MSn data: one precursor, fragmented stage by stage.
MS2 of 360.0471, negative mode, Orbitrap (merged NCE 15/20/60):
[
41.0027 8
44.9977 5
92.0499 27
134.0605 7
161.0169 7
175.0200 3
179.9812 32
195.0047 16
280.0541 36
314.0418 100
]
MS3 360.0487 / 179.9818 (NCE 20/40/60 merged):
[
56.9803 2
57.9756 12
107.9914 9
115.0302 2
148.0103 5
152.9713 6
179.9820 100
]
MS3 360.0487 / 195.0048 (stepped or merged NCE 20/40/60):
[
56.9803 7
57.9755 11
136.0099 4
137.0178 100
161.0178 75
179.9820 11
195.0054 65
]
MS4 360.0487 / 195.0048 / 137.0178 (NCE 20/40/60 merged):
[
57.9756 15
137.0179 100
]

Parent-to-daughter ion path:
C16H14N3O3S2-, minus C9H10NO3 gives C7H4N2S2-
C16H14N3O3S2-, minus C8H7NO3 gives C8H7N2S2-, minus C2H2S gives C6H5N2S-
{"adduct": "[M+HCOO]-", "formula": "C15H13N3OS2", "smiles": "O=C(CSCc1ccc2nsnc2c1)Nc1ccccc1"}
